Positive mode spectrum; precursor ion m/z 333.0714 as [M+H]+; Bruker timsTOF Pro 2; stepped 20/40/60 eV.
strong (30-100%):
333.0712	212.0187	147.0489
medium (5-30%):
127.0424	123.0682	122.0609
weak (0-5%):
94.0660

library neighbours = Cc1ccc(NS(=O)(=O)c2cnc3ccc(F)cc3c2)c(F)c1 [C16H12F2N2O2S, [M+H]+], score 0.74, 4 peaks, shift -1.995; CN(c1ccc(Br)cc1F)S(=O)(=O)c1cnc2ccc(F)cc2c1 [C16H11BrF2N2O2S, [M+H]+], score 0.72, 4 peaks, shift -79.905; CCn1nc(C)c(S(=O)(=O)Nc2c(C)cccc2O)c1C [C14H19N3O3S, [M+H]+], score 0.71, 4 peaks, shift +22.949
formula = C16H13FN2O3S
fragments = 212.0187 C9H7FNO2S+, 123.0682 C7H9NO+
groups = phenol, aniline nitrogen, sulfonamide, benzene ring, pyridine, aryl fluoride
smiles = c1ccc(O)c(NS(=O)(=O)c2ccc(F)c3ncccc23)c1C
